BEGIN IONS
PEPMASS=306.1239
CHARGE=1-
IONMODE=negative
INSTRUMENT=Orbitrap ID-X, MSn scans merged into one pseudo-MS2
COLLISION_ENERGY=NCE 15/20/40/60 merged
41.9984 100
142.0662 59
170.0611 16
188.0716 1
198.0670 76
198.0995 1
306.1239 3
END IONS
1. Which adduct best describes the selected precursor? [M-H]-
2. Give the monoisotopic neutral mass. 307.1321
3. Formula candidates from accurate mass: C8H15F2N9O2 (-1.6 ppm), C10H18F5N3O2 (-2.4 ppm), C18H17N3O2 (-2.9 ppm); 15 CHNOPSFCl formulas within 5 ppm
4. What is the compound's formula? C18H17N3O2
5. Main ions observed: 198.0670 C11H8N3O-; 142.0662 C10H8N-; 41.9984 CNO-
6. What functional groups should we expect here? carbamate, benzene ring, pyridine
7. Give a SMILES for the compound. Cc1cc(NNC(=O)OCc2ccccc2)c2ccccc2n1
